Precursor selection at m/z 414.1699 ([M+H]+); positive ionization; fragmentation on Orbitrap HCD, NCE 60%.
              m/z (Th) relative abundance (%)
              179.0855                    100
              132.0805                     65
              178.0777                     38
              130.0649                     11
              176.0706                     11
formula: C26H23NO4
smiles: O=C(O)CC1Cc2ccccc2CN1C(=O)OCC1c2ccccc2-c2ccccc21
